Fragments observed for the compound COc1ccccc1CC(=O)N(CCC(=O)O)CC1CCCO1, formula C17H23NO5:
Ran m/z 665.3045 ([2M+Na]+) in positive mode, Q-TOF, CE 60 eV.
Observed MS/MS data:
136.075|4(C8H10NO+) 178.085|43(C10H12NO2+) 189.053|9(C9H10NaO3+) 196.096|100(C8H15NNaO3+) 272.126|2(C14H19NNaO3+) 344.147|91(C17H23NNaO5+)
CCS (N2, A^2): 246.4
